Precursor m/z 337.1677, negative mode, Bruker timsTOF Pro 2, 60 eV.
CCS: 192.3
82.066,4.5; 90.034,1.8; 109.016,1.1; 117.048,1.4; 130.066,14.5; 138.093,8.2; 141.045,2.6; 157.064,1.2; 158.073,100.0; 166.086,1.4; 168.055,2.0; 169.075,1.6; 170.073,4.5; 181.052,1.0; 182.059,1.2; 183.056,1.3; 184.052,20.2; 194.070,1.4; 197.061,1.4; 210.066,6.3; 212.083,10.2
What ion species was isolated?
[M-H]-
How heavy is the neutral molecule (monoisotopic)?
338.1743
Which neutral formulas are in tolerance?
C19H22N4O2 (+2.1 ppm), C15H27FO7 (+2.6 ppm), C11H26N6O4S (+4.0 ppm), C17H32Cl2O2 (-8.8 ppm), C12H27N4O5P (+9.1 ppm); 38 CHNOPSFCl formulas within 10 ppm
What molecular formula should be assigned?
C19H22N4O2
For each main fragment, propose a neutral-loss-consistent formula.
212.083 C12H10N3O-, 184.052 C10H6N3O-, 158.073 C9H8N3-, 138.093 C8H12NO-, 130.066 C9H8N-
Compound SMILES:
O=C(Nc1cccc(-c2ccn[nH]2)c1)C1CC(=O)N(C2CCCC2)C1
